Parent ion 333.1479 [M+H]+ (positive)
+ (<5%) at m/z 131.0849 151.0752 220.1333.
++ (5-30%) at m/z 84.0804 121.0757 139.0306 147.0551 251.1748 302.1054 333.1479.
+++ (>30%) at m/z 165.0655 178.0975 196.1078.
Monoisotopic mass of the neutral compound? 332.1404. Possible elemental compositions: C17H21ClN4O (+0.7 ppm), C16H21N4O2P (+1.2 ppm), C12H26FO7P (+1.8 ppm), C12H21ClF4N4 (+4.6 ppm); 28 CHNOPSFCl formulas within 5 ppm. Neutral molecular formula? C17H21ClN4O. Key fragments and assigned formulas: 302.1054 C16H17ClN3O+; 178.0975 C9H12N3O+; 147.0551 C8H7N2O+; 121.0757 C7H9N2+; 84.0804 C5H10N+. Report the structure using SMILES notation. c1(C2CCCN2C)cc(C(=O)NCCc2ccc(Cl)cc2)n[nH]1. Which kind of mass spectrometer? Orbitrap ID-X. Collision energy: NCE 30.
